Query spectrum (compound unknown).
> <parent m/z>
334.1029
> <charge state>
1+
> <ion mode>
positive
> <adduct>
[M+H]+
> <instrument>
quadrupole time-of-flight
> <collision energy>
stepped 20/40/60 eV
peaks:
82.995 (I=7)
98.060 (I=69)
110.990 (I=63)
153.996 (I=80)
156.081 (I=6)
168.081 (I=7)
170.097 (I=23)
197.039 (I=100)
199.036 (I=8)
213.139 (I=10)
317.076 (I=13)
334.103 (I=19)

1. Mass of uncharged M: 333.0947
2. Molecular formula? C16H16FN3O2S
3. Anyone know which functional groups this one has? amide; secondary amine; benzene ring; piperazine; thiophene; aryl fluoride
4. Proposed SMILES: N1CCN(C(=O)c2ccc(C(N)=O)s2)C(c2cccc(F)c2)C1
